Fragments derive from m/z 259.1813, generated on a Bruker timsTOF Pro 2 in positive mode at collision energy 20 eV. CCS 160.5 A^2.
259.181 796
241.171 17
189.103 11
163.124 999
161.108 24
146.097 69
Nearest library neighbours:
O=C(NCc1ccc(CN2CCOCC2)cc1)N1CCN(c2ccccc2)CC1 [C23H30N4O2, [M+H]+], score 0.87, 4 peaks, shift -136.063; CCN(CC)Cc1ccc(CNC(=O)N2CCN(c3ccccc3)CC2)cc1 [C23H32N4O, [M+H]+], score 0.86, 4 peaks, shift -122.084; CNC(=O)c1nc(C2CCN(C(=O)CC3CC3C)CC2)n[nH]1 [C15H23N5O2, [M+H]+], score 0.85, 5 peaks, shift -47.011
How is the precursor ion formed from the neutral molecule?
[M+H]+
Exact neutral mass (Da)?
258.1732
Deduce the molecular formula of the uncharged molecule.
C16H22N2O
Formula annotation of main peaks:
163.124 C10H15N2+, 146.097 C10H12N+
What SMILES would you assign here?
N1(C(=O)CC2CCC2)CCC(c2ccccn2)CC1
What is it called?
2-cyclobutyl-1-[4-(pyridin-2-yl)piperidin-1-yl]ethan-1-one
